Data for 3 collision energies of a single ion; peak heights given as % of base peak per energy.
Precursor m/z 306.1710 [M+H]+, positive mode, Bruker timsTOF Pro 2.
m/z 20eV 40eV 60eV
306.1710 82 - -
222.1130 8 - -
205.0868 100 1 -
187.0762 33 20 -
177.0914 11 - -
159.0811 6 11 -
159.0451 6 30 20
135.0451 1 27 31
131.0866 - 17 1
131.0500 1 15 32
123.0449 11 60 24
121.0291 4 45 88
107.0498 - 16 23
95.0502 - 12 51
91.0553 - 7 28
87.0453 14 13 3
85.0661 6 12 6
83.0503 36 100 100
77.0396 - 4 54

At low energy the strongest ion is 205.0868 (C12H13O3+), but at high energy 83.0503 (C5H7O+) outgrows it.
Fragments: 205.0868 C12H13O3+, 187.0762 C12H11O2+, 177.0914 C11H13O2+, 159.0811 C11H11O+, 159.0451 C10H7O2+, 135.0451 C8H7O2+, 131.0866 C10H11+, 131.0500 C9H7O+
Formula: C17H23NO4
Smiles: O=C(NC1CCOCC1)c1ccccc1OCC1CCCO1
Name: N-(oxan-4-yl)-2-[(oxolan-2-yl)methoxy]benzamide
